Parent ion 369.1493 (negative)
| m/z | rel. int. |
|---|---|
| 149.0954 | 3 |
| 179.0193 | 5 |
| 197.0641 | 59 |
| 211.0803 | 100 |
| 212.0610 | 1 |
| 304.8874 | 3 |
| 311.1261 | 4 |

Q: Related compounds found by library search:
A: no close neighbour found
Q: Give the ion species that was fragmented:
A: [M+HCOO]-
Q: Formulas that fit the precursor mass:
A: C16H24N2O3S (+1.0 ppm), C13H22F2N2O5 (+4.4 ppm), C12H24N2O8 (-6.7 ppm), C16H24F4S (-7.4 ppm); 39 CHNOPSFCl formulas within 10 ppm
Q: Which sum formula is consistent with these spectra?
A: C16H24N2O3S
Q: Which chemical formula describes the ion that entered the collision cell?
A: C17H25N2O5S-
Q: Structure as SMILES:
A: C=CCNC(=O)NCCS(=O)(=O)c1ccc(C(C)(C)C)cc1
Q: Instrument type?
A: Bruker timsTOF Pro 2
Q: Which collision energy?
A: 40 eV
Q: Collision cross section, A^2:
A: 182.3
